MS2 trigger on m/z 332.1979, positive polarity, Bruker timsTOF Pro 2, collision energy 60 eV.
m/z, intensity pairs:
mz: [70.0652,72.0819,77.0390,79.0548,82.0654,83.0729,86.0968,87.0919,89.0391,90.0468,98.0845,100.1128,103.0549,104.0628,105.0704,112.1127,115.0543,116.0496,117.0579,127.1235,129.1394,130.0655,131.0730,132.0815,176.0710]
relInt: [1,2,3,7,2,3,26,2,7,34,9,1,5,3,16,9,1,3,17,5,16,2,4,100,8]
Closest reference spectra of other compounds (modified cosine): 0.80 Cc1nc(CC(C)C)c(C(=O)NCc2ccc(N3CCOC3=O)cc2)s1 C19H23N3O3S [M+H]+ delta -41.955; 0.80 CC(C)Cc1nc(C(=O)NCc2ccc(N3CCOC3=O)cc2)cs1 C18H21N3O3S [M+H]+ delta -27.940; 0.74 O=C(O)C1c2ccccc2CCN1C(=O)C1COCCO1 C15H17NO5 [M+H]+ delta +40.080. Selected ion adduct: [M+H]+. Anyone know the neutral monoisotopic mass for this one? 331.1896. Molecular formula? C18H25N3O3. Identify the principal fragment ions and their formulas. 132.0815 C9H10N+; 90.0468 C7H6+; 86.0968 C5H12N+. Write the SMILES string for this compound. CCC1CN(C)CCN1C(=O)Cc1ccc(N2CCOC2=O)cc1. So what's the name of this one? 3-{4-[2-(2-ethyl-4-methylpiperazin-1-yl)-2-oxoethyl]phenyl}-1,3-oxazolidin-2-one.
